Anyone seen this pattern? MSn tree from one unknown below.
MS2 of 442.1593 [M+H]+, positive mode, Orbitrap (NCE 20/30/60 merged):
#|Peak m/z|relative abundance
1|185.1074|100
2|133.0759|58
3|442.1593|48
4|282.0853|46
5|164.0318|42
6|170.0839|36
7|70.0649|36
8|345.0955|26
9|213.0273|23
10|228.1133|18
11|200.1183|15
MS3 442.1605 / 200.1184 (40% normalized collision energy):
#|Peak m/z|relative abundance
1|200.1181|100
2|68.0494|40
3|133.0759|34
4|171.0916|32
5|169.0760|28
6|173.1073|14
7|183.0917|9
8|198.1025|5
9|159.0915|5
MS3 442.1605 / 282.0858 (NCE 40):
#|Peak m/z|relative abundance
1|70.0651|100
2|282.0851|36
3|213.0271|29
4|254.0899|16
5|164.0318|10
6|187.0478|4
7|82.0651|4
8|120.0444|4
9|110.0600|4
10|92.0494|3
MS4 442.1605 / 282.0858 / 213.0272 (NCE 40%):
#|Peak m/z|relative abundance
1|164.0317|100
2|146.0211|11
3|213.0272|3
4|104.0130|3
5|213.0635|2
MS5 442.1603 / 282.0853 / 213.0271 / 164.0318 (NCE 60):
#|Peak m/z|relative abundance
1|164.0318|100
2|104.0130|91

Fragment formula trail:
C21H19F3N7O+, minus C9H5F3N4O gives C12H14N3+
{"formula": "C21H18F3N7O", "smiles": "Cc1ccc2nc(C3CCCN3C(=O)c3cn(-c4ccc(C(F)(F)F)cn4)nn3)[nH]c2c1"}
